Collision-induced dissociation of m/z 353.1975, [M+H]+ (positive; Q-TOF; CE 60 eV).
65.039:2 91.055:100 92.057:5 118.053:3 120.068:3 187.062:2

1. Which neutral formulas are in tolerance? C20H24N4O2 (+0.8 ppm), C17H33FO2S2 (-1.1 ppm), C13H24N10S (-1.1 ppm), C17H28ClF3N2 (+2.6 ppm), C18H34Cl2O2 (-9.5 ppm); 39 CHNOPSFCl formulas within 10 ppm
2. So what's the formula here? C20H24N4O2
3. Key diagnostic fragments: 91.055 = benzyl/tropylium
4. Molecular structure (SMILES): c1c(-c2nc(C(C)C)no2)ccnc1N(CCOC)Cc1ccccc1
